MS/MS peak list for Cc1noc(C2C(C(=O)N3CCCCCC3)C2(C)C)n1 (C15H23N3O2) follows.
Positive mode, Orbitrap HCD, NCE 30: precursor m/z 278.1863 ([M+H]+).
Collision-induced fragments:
67.0542: 5 C5H7+ | 83.0239: 29 C3H3N2O+ | 94.0651: 3 C6H8N+ | 95.0491: 12 C6H7O+ | 100.1120: 75 C6H14N+ | 123.0440: 5 | 126.0913: 6 C7H12NO+ | 138.0550: 2 | 141.0545: 2 | 151.0866: 24 C8H11N2O+ | 179.0816: 100 C9H11N2O2+ | 278.1867: 23 C15H24N3O2+
